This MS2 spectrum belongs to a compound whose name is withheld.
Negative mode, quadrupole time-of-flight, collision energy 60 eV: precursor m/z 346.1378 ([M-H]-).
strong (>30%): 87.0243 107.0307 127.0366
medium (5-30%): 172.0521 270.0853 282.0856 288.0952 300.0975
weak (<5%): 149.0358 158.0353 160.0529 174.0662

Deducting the [M-H]- adduct from the precursor gives 346.1378 + 1.0073 = 347.1451 Da.
formula_candidates=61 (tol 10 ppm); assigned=C18H19F2N3O2; error=+1.6 ppm; rdbe=10
Which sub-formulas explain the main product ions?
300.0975 C16H12F2N3O-, loss of C2H6O
288.0952 C15H12F2N3O-, loss of C3H6O
282.0856 C16H10F2N3-, loss of C2H8O2
172.0521 C9H6N3O-, loss of C9H12F2O
127.0366 C7H5F2-, loss of C11H13N3O2
107.0307 C7H4F-, loss of C11H14FN3O2
87.0243 C7H3-, loss of C11H15F2N3O2
Cleaved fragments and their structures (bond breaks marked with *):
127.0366 *c1cccc(C(F)F)c1
Answer: C18H19F2N3O2, Cc1nc(N2CCOCC2)ccc1NC(=O)c1cccc(C(F)F)c1
